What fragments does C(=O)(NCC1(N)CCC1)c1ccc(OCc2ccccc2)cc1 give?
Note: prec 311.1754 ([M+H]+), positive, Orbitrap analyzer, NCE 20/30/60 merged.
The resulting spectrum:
strong (>30%): 91.0540 [C7H7+] 211.0756 [C14H11O2+]
medium (5-30%): 294.1492 [C19H20NO2+] 311.1757 [C19H23N2O2+]
weak (<5%): 84.0807 [C5H10N+]
